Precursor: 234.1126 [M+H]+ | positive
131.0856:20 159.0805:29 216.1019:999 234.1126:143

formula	C13H15NO3
fragments	216.1019 C13H14NO2+
groups	carboxylic acid; lactam; benzene ring
smiles	O=C1N(C)CCC1(Cc1ccccc1)C(=O)O
instrument	Orbitrap ID-X
collision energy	NCE 15
